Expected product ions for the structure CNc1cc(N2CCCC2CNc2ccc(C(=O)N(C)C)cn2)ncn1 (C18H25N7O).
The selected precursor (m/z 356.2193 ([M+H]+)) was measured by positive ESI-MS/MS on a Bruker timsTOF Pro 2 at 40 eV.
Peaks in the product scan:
above 30% of base peak	191.1298 [C10H15N4+]
5-30%	137.0826 [C6H9N4+],163.0982 [C8H11N4+],311.1620 [C16H19N6O+]
below 5%	312.1758
Ion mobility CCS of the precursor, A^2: 191.8
